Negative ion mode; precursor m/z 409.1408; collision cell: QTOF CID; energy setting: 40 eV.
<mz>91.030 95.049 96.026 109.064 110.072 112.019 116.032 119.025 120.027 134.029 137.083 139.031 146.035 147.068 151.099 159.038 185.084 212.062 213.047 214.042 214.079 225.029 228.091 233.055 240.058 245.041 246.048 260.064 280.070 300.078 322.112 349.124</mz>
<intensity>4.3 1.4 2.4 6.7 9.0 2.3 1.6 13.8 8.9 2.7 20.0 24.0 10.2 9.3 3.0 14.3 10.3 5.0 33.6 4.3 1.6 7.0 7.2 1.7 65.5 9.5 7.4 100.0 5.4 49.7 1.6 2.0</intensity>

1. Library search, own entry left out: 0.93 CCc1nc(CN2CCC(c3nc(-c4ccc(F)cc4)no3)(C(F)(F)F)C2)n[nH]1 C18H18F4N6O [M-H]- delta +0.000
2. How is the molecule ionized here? [M-H]-
3. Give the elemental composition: C18H18F4N6O
4. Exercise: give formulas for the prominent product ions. 300.078 C13H10F4N3O-; 260.064 C13H8F2N3O-; 213.047 C12H6FN2O-
5. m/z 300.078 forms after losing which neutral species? C5H7N3
6. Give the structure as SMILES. CCc1nc(CN2CCC(c3nc(-c4cccc(F)c4)no3)(C(F)(F)F)C2)n[nH]1
